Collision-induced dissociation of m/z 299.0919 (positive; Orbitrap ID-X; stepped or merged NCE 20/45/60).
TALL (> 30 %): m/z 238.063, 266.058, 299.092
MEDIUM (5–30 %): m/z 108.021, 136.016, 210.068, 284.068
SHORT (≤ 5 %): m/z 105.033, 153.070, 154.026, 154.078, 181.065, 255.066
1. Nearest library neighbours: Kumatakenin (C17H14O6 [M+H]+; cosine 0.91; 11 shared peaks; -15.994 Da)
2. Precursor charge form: [M+H]+
3. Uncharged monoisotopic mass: 298.0841
4. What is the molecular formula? C17H14O5
5. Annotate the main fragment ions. 266.058 C16H10O4+, 238.063 C15H10O3+, 210.068 C14H10O2+
6. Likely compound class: Flavonoids / O-methylated flavonoids
7. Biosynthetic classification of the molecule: Shikimates and Phenylpropanoids > Flavonoids
8. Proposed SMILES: c1(O)c(OC)c(OC)cc2oc(-c3ccccc3)cc(=O)c12
9. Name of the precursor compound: Mosloflavone
10. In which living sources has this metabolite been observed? Muntingia calabura, Mosla soochowensis, Mosla soochouensis, Mosla scabra and others
